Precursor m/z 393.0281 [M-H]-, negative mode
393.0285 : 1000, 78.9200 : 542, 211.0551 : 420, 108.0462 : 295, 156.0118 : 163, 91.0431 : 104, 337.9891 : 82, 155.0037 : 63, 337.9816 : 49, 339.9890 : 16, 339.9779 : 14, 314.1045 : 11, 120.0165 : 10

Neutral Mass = 394.0351
Formula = C17H19BrN2O2S
Diagnostic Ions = 78.9200 = bromide
Smiles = Cc1ccc(CNc2cccc(S(=O)(=O)NC3CC3)c2)cc1Br
Name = 3-{[(3-bromo-4-methylphenyl)methyl]amino}-N-cyclopropylbenzene-1-sulfonamide
Instrument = Bruker timsTOF Pro 2
Collision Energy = stepped 20/40/60 eV
Ccs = 191.2
